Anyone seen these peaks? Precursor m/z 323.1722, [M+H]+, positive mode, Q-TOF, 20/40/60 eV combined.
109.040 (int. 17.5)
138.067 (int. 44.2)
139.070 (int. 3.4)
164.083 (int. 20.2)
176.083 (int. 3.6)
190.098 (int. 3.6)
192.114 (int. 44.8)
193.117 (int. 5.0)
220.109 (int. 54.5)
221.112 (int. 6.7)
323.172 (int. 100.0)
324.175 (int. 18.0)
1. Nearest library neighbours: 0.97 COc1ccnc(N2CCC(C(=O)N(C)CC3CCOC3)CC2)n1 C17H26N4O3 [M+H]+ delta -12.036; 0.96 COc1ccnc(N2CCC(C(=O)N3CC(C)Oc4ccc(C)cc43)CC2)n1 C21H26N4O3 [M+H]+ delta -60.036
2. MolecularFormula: C15H22N4O4
3. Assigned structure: COc1ccnc(N2CCC(C(=O)N(C)CCC(=O)O)CC2)n1
